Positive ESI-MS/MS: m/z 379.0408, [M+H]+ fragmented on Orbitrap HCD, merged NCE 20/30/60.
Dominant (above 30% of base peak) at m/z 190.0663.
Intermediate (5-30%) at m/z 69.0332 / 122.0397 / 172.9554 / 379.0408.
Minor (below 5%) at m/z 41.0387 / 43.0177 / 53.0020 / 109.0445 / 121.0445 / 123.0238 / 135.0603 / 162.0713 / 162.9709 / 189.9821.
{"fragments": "190.0663 C11H9FNO+, 172.9554 C7H3Cl2O+, 162.0713 C10H9FN+", "formula": "C18H13Cl2FN2O2", "rdbe": "12", "smiles": "O=C(NCCc1coc(-c2ccc(F)cc2)n1)c1cccc(Cl)c1Cl"}
